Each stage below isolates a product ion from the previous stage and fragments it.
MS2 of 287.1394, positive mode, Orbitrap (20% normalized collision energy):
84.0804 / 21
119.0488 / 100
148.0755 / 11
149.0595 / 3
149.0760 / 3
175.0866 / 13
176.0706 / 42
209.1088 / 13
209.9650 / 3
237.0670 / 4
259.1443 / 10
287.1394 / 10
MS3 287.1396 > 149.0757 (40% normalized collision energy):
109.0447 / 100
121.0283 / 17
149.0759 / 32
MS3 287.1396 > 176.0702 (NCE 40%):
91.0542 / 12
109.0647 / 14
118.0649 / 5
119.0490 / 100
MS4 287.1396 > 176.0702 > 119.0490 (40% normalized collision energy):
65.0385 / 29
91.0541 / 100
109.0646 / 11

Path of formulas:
C16H19N2O3+ -(C6H9NO)-> C10H10NO2+ -(C2H3NO)-> C8H7O+
{"adduct": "[M+H-H2O]+", "formula": "C16H20N2O4", "smiles": "Cc1cccc(C(=O)NCC(=O)NCC2(C(=O)O)CCC2)c1"}
